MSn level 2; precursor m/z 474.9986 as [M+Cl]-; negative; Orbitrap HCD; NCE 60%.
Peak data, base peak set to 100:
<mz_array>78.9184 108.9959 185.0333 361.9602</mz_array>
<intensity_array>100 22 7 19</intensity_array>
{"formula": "C17H15BrF2N4O3", "name": "Binimetinib", "smiles": "Cn1cnc2c(F)c(Nc3ccc(Br)cc3F)c(C(=O)NOCCO)cc21"}
